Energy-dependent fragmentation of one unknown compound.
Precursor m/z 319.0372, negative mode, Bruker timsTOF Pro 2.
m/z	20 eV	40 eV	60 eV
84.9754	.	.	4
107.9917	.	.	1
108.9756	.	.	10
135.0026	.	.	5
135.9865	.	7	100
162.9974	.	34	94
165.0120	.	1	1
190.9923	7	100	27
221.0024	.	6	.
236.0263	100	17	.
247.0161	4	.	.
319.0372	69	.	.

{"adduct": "[M-H]-", "formula": "C12H11F3N2O3S", "smiles": "COCC(=O)Nc1nc2ccc(OCC(F)(F)F)cc2s1"}
